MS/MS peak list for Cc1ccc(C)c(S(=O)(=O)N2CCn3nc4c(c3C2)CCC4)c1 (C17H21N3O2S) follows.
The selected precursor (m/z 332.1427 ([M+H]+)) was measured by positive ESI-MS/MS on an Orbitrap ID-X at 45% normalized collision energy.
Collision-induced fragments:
**large** 105.0696, 123.0802, 133.0758, 135.0915, 136.0993, 162.1024, 332.1427
**medium** 108.0680, 109.0758, 121.0759, 134.0837, 163.1102, 169.0317
**small** 79.0540, 148.0866
